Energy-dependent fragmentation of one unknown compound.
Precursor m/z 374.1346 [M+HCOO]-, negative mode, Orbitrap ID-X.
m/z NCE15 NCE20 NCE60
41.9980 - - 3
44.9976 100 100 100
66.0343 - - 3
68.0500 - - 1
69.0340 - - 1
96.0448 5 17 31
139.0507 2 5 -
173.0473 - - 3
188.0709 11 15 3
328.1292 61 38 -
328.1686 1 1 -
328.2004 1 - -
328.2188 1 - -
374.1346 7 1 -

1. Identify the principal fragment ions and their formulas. 328.1292 C17H18N3O4-; 188.0709 C11H10NO2-; 96.0448 C5H6NO-
2. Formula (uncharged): C17H19N3O4
3. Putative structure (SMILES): COc1cccc(N2CC(NC(=O)NCc3ccco3)CC2=O)c1
